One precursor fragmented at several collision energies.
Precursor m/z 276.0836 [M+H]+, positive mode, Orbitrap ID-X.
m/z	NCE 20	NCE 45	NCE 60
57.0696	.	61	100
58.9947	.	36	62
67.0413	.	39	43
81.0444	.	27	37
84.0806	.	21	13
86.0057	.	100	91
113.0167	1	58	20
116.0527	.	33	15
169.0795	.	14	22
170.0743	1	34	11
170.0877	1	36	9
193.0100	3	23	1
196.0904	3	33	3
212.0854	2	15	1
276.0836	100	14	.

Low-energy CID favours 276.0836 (C10H18N3O2S2+), whereas high-energy CID favours 57.0696 (C4H9+).
FRAGMENTS: 196.0904 C9H14N3S+, 170.0743 C7H12N3S+, 169.0795 C8H13N2S+, 86.0057 C3H4NS+, 58.9947 C2H3S+, 57.0696 C4H9+
FORMULA: C10H17N3O2S2
SMILES: CC(C)(C)c1nsc(N2CC(S(C)(=O)=O)C2)n1
